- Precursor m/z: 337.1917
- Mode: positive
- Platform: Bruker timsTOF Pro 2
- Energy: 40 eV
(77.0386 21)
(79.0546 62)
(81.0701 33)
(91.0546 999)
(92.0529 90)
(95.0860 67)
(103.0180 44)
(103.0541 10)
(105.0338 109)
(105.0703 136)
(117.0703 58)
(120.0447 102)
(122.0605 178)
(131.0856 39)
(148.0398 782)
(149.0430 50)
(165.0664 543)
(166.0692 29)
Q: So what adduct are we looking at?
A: [M+H]+
Q: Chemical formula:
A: C21H24N2O2
Q: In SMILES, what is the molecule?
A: C1CCCC(CNC(=O)c2cccc(C(N)=O)c2)(c2ccccc2)C1
